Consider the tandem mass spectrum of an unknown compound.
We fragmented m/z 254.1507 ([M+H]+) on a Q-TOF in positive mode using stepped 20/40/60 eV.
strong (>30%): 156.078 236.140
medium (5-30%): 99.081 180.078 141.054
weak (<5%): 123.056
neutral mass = 253.1426
precursor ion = C12H20N3O3+
fragments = 236.140 C12H18N3O2+; 180.078 C8H10N3O2+; 156.078 C6H10N3O2+; 123.056 C6H7N2O+; 99.081 C6H11O+
neutral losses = H2O (water) to 236.140
formula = C12H19N3O3
rdbe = 5
groups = amide; pyrimidine
smiles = Cn1cc(NC(=O)CC(C)(C)C)c(=O)n(C)c1=O
name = N-(1,3-dimethyl-2,4-dioxo-1,2,3,4-tetrahydropyrimidin-5-yl)-3,3-dimethylbutanamide
